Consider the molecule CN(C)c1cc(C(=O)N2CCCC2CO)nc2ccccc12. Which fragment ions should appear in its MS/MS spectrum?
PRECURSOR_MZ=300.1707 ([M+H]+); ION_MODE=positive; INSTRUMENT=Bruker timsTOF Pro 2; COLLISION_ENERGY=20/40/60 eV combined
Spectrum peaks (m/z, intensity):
large [above 30% of base peak]: 171.0926 [C11H11N2+] 217.0979 300.1715 [C17H22N3O2+]
medium [5-30%]: 129.0579 [C9H7N+] 155.0613 [C10H7N2+] 156.0687 [C10H8N2+] 169.0769 [C11H9N2+] 282.1608 [C17H20N3O+]
